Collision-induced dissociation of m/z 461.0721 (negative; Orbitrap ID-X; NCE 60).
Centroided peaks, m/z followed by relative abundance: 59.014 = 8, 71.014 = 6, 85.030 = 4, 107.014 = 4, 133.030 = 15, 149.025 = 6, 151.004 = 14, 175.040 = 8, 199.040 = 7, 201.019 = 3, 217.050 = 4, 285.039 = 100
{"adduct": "[M-H]-", "neutral_mass": "462.0798", "neutral_losses": "C6H8O6 (an anhydro-hexuronic acid) to 285.039", "formula": "C21H18O12", "rdbe": "13", "smiles": "O=C(O)C1OC(Oc2cc(O)c3c(=O)cc(-c4ccc(O)c(O)c4)oc3c2)C(O)C(O)C1O", "name": "Luteolin-7-glucuronide", "reported_from": "Cynara cardunculus, Sonchus arvensis and others"}
